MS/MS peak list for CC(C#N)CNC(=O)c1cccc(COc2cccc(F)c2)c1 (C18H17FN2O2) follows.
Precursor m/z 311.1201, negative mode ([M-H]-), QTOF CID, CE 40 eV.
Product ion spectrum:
'111.025': 100
'133.054': 50
'146.061': 25
'200.096': 21
'102.034': 14
'148.041': 10
'95.031': 6
'201.073': 4
'132.044': 4
'120.048': 4
'120.044': 4
'226.065': 3
'201.068': 2
